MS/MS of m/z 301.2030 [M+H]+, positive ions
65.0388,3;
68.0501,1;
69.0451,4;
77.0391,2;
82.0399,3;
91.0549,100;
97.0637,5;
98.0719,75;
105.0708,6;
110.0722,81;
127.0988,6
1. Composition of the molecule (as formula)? C17H24N4O
2. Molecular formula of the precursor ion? C17H25N4O+
3. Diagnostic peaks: 91.0549 = benzyl/tropylium
4. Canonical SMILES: CC(C)C(CC(=O)NCCc1nncn1C)c1ccccc1
5. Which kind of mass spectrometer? Bruker timsTOF Pro 2
6. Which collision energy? 60 eV
7. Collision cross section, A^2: 168.3
